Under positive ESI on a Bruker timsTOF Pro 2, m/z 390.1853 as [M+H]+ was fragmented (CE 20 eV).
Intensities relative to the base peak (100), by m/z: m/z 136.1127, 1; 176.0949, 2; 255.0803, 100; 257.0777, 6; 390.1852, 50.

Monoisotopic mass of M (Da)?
389.1773
Ion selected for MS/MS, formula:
C20H28N3O3S+
Which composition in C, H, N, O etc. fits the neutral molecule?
C20H27N3O3S
What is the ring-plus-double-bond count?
9
Groups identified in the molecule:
amide; aniline nitrogen; sulfonamide; benzene ring
Structure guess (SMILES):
CCN(CCNC(=O)c1ccc(C)c(NS(C)(=O)=O)c1)c1ccccc1C
